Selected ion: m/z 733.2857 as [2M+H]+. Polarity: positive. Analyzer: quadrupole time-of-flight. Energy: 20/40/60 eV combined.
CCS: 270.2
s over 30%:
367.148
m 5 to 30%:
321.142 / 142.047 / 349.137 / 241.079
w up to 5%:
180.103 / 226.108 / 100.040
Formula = C18H20F2N2O4
Smiles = O=C(O)C1CCC(NC(=O)C2CC(=O)N(c3ccc(F)cc3F)C2)CC1
Name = 4-[1-(2,4-difluorophenyl)-5-oxopyrrolidine-3-amido]cyclohexane-1-carboxylic acid
